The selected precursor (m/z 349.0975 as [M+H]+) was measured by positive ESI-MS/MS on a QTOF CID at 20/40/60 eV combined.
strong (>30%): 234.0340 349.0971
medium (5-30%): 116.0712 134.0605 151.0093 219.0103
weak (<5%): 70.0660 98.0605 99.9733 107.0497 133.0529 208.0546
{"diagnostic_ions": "70.0660 = pyrrolinium (proline/pyrrolidine immonium)", "formula": "C15H16N4O4S", "groups": "carboxylic acid, methoxy, urea, benzene ring, pyrrolidine", "smiles": "COc1ccccc1-c1nnc(NC(=O)N2CCC(C(=O)O)C2)s1"}
